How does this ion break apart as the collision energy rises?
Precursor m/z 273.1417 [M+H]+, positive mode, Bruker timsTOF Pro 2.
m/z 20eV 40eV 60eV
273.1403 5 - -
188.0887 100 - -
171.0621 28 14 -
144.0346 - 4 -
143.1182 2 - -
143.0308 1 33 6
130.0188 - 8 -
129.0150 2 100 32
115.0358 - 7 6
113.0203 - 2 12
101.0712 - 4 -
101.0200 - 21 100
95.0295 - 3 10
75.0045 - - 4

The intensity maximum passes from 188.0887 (C9H12F2NO+) at low energy to 101.0200 (C5H3F2+) at high energy.
Q: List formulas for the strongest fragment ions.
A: 188.0887 C9H12F2NO+, 171.0621 C9H9F2O+, 143.0308 C7H5F2O+, 129.0150 C6H3F2O+, 113.0203 C6H3F2+, 101.0200 C5H3F2+, 95.0295 C6H4F+
Q: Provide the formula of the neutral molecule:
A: C13H18F2N2O2
Q: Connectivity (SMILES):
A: CC(C)NC(=O)NC(C)COc1ccc(F)cc1F
